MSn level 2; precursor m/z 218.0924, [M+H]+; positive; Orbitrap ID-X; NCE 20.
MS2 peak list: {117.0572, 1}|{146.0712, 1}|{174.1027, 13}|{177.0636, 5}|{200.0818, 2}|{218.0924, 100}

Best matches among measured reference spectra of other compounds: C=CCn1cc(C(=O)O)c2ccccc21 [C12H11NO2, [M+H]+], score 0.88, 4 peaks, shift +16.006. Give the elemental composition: C11H11N3O2. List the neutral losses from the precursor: CO2 (carbon dioxide) to 174.1027. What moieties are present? carboxylic acid; pyridine; pyrazole. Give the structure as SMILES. c1cccc(-n2ncc(C(=O)O)c2CC)n1.
